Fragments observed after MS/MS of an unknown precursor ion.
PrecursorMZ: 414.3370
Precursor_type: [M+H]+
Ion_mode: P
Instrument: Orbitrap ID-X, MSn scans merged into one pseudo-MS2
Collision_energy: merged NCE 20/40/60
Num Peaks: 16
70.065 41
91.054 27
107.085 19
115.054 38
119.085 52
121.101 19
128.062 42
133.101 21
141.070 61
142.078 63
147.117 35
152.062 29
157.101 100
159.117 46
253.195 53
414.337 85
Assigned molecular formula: C27H43NO2
Putative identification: solasodine
SMILES: CC1CCC2(NC1)OC1CC3C4CC=C5CC(O)CCC5(C)C4CCC3(C)C1C2C
In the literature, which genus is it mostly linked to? Solanum
